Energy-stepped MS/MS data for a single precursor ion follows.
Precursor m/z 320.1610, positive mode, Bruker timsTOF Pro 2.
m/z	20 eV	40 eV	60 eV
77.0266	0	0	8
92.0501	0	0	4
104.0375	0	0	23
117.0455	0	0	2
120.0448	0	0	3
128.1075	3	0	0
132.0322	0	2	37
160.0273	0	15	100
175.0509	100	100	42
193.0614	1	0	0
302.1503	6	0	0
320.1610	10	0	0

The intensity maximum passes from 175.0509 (C9H7N2O2+) at low energy to 160.0273 (C8H4N2O2+) at high energy.
1. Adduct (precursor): [M+H]+
2. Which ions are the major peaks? 175.0509 C9H7N2O2+, 160.0273 C8H4N2O2+, 132.0322 C7H4N2O+, 104.0375 C6H4N2+
3. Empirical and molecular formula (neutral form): C16H21N3O4
4. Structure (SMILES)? COc1cccn2ncc(C(=O)NCCC3(O)CCCOC3)c12
5. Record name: N-[2-(3-hydroxyoxan-3-yl)ethyl]-4-methoxypyrazolo[1,5-a]pyridine-3-carboxamide
